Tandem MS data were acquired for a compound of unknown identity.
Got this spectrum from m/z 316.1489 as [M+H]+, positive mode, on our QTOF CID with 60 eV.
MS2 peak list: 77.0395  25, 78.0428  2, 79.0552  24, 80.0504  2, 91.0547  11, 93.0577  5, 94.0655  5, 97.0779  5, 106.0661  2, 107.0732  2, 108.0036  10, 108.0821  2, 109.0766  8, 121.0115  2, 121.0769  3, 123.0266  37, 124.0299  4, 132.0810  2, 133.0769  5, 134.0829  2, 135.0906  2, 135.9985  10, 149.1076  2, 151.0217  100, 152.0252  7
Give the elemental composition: C17H21N3OS
Proposed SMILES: CSc1ccccc1C(=O)N1CCCC1c1c(C)n[nH]c1C
